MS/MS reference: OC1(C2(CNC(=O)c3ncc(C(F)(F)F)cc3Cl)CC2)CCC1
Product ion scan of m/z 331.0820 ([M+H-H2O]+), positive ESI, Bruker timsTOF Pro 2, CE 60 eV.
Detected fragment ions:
77.039 335 (C6H5+)
79.054 371 (C6H7+)
91.055 694 (C7H7+)
105.070 138 (C8H9+)
159.976 322 (C6HClF2N+)
179.983 1000 (C6H2ClF3N+)
CCS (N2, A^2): 168.2
